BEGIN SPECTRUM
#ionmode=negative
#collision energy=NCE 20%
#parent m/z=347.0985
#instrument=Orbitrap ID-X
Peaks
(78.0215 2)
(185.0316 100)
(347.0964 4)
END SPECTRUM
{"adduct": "[M-H]-", "formula": "C14H11F3N8", "groups": "benzene ring; imidazole; trifluoromethyl", "smiles": "FC(F)(F)c1nc2ccccc2n1CCNc1ccc2nnnn2n1"}
